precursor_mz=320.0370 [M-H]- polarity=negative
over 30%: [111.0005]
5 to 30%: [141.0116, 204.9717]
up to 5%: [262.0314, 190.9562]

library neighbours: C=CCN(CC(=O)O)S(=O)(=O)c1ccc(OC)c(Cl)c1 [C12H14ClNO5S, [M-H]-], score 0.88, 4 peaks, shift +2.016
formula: C12H16ClNO5S
smiles: O=C(O)CN(CCC)S(=O)(=O)c1cc(Cl)ccc1OC
instrument: Bruker timsTOF Pro 2
collision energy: 40 eV
ccs: 166.6
